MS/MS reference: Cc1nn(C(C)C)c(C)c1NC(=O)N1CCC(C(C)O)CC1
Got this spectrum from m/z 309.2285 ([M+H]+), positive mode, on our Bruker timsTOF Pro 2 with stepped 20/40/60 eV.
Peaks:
mz I assignment
138.0672 1000 C6H8N3O+
180.1141 774 C9H14N3O+
309.2291 774 C16H29N4O2+
130.1234 136 C7H16NO+
267.1827 62 C13H23N4O2+
112.1127 52 C7H14N+
95.0612 50 C5H7N2+
121.0403 40 C6H5N2O+
123.0434 24 C7H7O2+
96.0687 24 C5H8N2+
CCS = 182.3
